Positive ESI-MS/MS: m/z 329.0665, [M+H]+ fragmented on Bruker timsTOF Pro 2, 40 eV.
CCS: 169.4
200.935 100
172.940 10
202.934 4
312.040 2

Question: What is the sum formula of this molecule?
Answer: C14H18BrFN2O
Question: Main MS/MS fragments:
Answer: 200.935 C7H3BrFO+; 172.940 C6H3BrF+
Question: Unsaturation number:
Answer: 6
Question: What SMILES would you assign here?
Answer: CC(N)C1CCCN(C(=O)c2ccc(Br)c(F)c2)C1
